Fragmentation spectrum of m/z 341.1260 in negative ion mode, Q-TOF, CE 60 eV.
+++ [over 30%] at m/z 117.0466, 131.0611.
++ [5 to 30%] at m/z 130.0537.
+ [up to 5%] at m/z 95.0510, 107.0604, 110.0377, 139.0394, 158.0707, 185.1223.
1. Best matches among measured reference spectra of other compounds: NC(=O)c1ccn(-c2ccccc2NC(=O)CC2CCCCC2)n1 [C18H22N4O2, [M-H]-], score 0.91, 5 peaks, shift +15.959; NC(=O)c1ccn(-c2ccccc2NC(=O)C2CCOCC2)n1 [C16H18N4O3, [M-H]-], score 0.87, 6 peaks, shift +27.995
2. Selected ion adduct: [M-H]-
3. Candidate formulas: C17H18N4O4 (+1.4 ppm), C18H19FN4S (+5.4 ppm), C11H23ClN4O6 (+7.8 ppm); 67 CHNOPSFCl formulas within 10 ppm
4. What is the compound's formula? C17H18N4O4
5. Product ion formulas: 95.0510 C6H7O-
6. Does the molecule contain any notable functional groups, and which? carboxylic acid; amide; benzene ring; pyrazole
7. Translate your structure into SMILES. NC(=O)c1ccn(-c2ccccc2NC(=O)C2CCC(C(=O)O)C2)n1
8. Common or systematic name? rac-(1R,3S)-3-{[2-(3-carbamoyl-1H-pyrazol-1-yl)phenyl]carbamoyl}cyclopentane-1-carboxylic acid
